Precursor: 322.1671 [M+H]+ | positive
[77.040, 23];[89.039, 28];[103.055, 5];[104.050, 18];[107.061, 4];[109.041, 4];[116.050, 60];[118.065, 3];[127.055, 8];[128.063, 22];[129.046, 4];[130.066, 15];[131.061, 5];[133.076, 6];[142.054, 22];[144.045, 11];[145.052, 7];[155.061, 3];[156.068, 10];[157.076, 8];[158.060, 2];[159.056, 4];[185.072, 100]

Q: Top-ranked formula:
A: C18H19N5O
Q: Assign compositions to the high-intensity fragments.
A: 185.072 C11H9N2O+; 157.076 C10H9N2+; 156.068 C10H8N2+; 142.054 C9H6N2+; 77.040 C6H5+
Q: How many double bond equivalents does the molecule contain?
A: 12
Q: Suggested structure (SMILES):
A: Cc1nn(-c2ccccc2)cc1C(=O)N(C)CCc1cnccn1
Q: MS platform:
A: Bruker timsTOF Pro 2
Q: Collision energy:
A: 60 eV
Q: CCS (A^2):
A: 181.5
